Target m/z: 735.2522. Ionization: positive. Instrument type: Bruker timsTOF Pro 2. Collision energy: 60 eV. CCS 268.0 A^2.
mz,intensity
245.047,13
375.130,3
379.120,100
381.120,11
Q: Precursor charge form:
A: [2M+Na]+
Q: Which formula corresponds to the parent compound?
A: C18H20N4O2S
Q: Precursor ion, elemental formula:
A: C36H40N8NaO4S2+
Q: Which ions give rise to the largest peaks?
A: 379.120 C18H20N4NaO2S+, 245.047 C9H10N4NaOS+
Q: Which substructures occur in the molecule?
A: amide, methoxy, benzene ring, pyrazole, thiazole
Q: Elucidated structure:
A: C(=O)(c1csc(-c2cnn(C)c2)n1)N(C)C(C)c1ccccc1OC
